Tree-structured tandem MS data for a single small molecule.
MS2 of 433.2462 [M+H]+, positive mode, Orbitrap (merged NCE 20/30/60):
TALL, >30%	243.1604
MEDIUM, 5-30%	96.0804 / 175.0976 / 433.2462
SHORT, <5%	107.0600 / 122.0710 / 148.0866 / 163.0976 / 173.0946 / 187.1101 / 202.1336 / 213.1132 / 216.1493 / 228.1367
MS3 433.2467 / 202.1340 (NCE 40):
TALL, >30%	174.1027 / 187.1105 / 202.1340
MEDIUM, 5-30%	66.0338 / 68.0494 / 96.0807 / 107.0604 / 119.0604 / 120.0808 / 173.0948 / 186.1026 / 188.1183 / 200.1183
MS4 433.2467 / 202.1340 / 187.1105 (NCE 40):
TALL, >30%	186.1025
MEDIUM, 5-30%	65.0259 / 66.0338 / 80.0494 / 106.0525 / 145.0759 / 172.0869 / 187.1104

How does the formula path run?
C23H29N8O+, minus C11H13N5O gives C12H16N3+, minus CH3 gives C11H13N3+
Formula: C23H28N8O
Smiles: Cc1cc(N2CCC(COc3cc(-n4nc(C)cc4C)ncn3)CC2)n2nc(C)cc2n1
